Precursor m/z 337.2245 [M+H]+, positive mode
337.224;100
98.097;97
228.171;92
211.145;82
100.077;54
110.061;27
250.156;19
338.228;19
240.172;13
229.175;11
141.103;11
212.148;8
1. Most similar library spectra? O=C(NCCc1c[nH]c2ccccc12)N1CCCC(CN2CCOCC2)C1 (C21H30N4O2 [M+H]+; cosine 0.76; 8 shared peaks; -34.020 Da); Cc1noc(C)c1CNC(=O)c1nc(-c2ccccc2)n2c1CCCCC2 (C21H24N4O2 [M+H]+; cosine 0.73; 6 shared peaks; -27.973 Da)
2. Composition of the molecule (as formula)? C17H28N4O3
3. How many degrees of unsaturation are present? 6
4. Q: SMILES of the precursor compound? c1(C)noc(C)c1CNC(=O)N1CCC(CN2CCOCC2)CC1
5. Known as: N-[(3,5-dimethyl-1,2-oxazol-4-yl)methyl]-4-[(morpholin-4-yl)methyl]piperidine-1-carboxamide
6. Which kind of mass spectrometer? Bruker timsTOF Pro 2
7. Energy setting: 20/40/60 eV combined
8. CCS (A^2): 170.4
